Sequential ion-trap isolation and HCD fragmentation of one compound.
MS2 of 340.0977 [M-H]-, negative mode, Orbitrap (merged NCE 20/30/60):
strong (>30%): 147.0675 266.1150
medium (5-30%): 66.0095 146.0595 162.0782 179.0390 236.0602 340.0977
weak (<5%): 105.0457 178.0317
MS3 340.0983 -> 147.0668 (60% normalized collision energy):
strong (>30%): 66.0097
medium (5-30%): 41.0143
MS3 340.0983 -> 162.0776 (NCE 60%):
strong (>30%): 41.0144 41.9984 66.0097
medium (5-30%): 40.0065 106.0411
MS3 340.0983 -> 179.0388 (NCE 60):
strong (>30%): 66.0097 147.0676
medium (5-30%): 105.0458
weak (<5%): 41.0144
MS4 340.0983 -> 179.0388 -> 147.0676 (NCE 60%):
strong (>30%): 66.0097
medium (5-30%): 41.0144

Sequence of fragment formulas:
C15H14N7OS- -(C8H7N3OS)-> C7H7N4-
C15H14N7OS- -(C8H7N3O)-> C7H7N4S- -(S)-> C7H7N4-
formula: C15H15N7OS
smiles: Cc1cc(C)n2nc(SCC(=O)NN=Cc3cccnc3)nc2n1
